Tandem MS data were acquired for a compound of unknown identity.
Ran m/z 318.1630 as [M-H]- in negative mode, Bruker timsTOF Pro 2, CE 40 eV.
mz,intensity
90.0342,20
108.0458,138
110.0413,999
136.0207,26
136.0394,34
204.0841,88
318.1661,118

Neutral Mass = 319.1696
Formula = C17H22FN3O2
Name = N-(4-fluorophenyl)-1-(pyrrolidine-1-carbonyl)piperidine-4-carboxamide
Smiles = O=C(Nc1ccc(F)cc1)C1CCN(C(=O)N2CCCC2)CC1
